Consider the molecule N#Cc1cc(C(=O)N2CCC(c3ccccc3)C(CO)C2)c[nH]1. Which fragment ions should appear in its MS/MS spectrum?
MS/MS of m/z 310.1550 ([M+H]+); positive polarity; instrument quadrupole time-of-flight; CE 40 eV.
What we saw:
{192.1387, 15},{174.1280, 11},{145.1018, 6},{119.0243, 100},{117.0698, 3},{105.0697, 5},{91.0290, 8},{70.0650, 9}
Collision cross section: 178.0
